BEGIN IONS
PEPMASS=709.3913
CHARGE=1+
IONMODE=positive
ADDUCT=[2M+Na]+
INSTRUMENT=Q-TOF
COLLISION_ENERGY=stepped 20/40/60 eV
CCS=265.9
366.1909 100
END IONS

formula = C18H25N5O2
rdbe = 9
